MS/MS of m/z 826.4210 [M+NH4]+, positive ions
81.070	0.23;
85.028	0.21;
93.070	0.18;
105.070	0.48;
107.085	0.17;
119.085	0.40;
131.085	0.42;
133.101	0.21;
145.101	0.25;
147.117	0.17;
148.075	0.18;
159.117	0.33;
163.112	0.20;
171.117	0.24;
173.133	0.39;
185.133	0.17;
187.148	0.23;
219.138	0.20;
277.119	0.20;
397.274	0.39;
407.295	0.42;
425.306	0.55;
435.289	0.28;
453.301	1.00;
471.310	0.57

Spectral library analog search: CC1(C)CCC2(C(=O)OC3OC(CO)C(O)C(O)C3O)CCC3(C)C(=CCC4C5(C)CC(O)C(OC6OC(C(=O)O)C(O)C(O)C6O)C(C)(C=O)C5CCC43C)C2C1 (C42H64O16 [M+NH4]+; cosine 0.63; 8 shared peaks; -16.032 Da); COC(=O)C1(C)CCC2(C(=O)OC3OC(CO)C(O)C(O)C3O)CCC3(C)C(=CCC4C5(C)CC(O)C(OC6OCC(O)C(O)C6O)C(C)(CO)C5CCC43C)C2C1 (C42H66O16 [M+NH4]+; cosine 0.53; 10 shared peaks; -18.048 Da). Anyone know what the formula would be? C41H60O16. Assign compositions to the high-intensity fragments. 471.310 C29H43O5+; 453.301 C29H41O4+; 425.306 C28H41O3+; 131.085 C10H11+; 105.070 C8H9+. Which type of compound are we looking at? Steroidal glycosides. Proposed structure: C=C1CCC2(C(=O)OC3OC(CO)C(O)C(O)C3O)CCC3(C)C(=CCC4C5(C)CC(O)C(OC6OC(C(=O)O)C(O)C(O)C6O)C(C)(C=O)C5CCC43C)C2C1. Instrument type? Orbitrap ID-X, MSn scans merged into one pseudo-MS2. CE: merged NCE 15/20/40/60.
